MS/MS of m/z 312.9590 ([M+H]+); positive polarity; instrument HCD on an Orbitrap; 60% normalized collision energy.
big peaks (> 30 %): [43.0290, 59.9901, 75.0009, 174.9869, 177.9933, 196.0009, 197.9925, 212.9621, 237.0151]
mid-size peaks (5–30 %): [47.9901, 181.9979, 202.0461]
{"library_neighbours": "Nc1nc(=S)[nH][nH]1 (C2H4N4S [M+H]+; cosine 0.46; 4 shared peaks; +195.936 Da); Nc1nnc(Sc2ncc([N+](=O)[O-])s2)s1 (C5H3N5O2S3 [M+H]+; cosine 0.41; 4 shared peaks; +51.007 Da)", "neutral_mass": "311.9518", "candidate_formulas": "C8H4ClF3N4S2 (-0.2 ppm), C8H5ClO11 (-1.0 ppm), C13H7Cl2O3P (+2.4 ppm); 30 CHNOPSFCl formulas within 5 ppm", "formula": "C8H4ClF3N4S2", "precursor_ion": "C8H5ClF3N4S2+", "fragments": "212.9621 C6H3ClF3NS+; 181.9979 C6H4ClF3N+; 177.9933 C6H3F3NS+", "rdbe": "7", "groups": "pyridine, trifluoromethyl, aryl chloride", "smiles": "Nc1nnc(Sc2ncc(C(F)(F)F)cc2Cl)s1", "name": "5-{[3-chloro-5-(trifluoromethyl)-2-pyridinyl]sulfanyl}-1,3,4-thiadiazol-2-amine"}
